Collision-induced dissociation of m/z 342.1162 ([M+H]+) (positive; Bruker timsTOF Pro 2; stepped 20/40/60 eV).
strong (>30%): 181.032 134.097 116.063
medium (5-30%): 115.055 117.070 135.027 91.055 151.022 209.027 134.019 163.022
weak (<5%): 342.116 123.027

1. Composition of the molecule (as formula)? C19H19NO3S
2. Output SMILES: O=C(NC1(c2ccccc2)CC1)C1CCS(=O)(=O)c2ccccc21
